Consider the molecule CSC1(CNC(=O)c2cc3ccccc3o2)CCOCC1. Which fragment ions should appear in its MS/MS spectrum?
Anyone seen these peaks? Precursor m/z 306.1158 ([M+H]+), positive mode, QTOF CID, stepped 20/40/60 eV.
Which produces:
(67.0541 : 5)
(77.0388 : 5)
(79.0543 : 6)
(89.0386 : 32)
(97.0649 : 97)
(115.0577 : 8)
(145.0288 : 100)
(145.0688 : 25)
(162.0555 : 16)
(228.1028 : 28)
(240.1019 : 8)
(258.1134 : 55)
